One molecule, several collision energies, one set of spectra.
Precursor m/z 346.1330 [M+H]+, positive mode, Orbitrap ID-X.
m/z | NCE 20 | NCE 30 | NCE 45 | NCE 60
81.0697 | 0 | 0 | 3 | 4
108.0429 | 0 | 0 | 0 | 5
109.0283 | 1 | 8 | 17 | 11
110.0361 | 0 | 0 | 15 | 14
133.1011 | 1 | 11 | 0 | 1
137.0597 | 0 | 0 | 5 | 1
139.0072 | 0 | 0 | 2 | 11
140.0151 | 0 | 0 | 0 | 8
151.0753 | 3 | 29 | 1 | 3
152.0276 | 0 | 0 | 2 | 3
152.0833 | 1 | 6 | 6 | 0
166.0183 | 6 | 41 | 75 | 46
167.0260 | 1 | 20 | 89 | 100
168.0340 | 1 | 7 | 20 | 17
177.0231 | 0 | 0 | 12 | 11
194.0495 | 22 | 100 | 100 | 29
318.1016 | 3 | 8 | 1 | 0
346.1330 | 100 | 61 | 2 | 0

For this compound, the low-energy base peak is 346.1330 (C16H20N5O2S+) and the high-energy base peak is 167.0260 (C5H5N5S+).
Peak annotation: 194.0495 C7H8N5S+, 177.0231 C7H5N4S+, 168.0340 C5H6N5S+, 167.0260 C5H5N5S+, 166.0183 C5H4N5S+, 151.0753 C9H11O2+, 133.1011 C10H13+, 110.0361 C6H6O2+. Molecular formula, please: C16H19N5O2S. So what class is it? Organoheterocyclic compounds > Imidazopyrimidines > Purines and purine derivatives. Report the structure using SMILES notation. CCCOc1ccc(OCCSc2nc3ncnc(N)c3[nH]2)cc1.
